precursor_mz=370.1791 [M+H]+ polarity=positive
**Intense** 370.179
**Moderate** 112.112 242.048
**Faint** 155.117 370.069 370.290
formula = C17H27N3O4S
precursor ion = C17H28N3O4S+
groups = amide, sulfone, methoxy, tertiary amine, aniline nitrogen, benzene ring, pyrrolidine
smiles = CCN1CCCC1CNC(=O)c1cc(S(=O)(=O)CC)c(N)cc1OC
name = amisulpride
instrument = Orbitrap ID-X
collision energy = NCE 20%
